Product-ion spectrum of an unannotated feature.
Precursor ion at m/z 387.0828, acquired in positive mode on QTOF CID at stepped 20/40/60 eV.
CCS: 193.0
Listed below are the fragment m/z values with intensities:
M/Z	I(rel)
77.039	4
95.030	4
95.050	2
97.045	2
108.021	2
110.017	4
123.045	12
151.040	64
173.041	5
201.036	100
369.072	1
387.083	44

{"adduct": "[M+H]+", "neutral_mass": "386.0748", "precursor_ion": "C16H17F2N2O5S+", "fragments": "173.041 C8H7F2O2+, 123.045 C7H7O2+, 77.039 C6H5+", "diagnostic_ions": "77.039 = phenyl", "formula": "C16H16F2N2O5S", "rdbe": "9", "groups": "ester, amide, methoxy, benzene ring, thiazole", "smiles": "O(c1ccc(C(=O)Nc2nc(C)c(C(=O)OCC)s2)cc1OC)C(F)F"}
